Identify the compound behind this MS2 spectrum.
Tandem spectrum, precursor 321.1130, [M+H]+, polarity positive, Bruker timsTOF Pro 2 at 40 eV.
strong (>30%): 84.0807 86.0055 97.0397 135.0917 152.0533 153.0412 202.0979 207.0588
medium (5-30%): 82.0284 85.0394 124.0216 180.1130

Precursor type [M+H]+; M(neutral) = 321.1130 - 1.0073 = 320.1057 Da.
Within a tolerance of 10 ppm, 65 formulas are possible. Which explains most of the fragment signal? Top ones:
C13H16N6O2S +0.6 ppm, 100%
C10H17FN6O3S -3.0 ppm, 100%
C10H14F2N6O4 +3.9 ppm, 95%
Candidate C13H16N6O2S preferred (+0.6 ppm, RDBE 9); candidates such as C10H17FN6O3S achieve the same coverage only with more heteroatom kinds.
Candidate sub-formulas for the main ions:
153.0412 C5H5N4O2+, loss of C8H12N2S
152.0533 C8H10NS+, loss of C5H7N5O2
86.0055 C3H4NS+, loss of C10H13N5O2
84.0807 C5H10N+, loss of C8H7N5O2S; tetrahydropyridinium (piperidine type)
82.0284 C4H4NO+, loss of C9H13N5OS
Verdict: NC(=O)Cn1cc(C(=O)N2CCCCC2c2nccs2)nn1 (formula C13H16N6O2S).
